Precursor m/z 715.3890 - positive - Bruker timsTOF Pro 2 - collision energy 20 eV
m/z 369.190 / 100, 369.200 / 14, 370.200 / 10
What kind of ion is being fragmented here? [2M+Na]+. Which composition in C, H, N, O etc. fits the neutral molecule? C18H26N4O3.
